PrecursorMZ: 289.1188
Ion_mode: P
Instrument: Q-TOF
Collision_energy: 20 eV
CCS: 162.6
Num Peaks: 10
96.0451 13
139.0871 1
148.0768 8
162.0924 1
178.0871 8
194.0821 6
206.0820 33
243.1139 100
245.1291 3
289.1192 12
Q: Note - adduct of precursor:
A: [M+H]+
Q: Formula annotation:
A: C15H16N2O4
Q: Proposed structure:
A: O=C(O)C1c2ccccc2OCCN1Cc1ncc(C)o1
Q: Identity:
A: 4-[(5-methyl-1,3-oxazol-2-yl)methyl]-2,3,4,5-tetrahydro-1,4-benzoxazepine-5-carboxylic acid
